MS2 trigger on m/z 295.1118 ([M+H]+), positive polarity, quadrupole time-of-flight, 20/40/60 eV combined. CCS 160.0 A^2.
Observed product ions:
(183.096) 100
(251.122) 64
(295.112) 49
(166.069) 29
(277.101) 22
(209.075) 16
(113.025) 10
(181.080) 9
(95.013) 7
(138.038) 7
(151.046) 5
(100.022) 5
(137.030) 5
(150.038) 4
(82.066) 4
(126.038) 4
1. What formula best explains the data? C14H18N2O3S
2. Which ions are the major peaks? 277.101 C14H17N2O2S+, 251.122 C13H19N2OS+, 209.075 C10H13N2OS+, 183.096 C9H15N2S+, 181.080 C9H13N2S+, 166.069 C9H12NS+, 138.038 C7H8NS+, 95.013 C5H3O2+
3. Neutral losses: H2O (water) to 277.101; CO2 (carbon dioxide) to 251.122
4. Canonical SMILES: Cc1csc(C2CCN(C(=O)C3(C(=O)O)CC3)CC2)n1
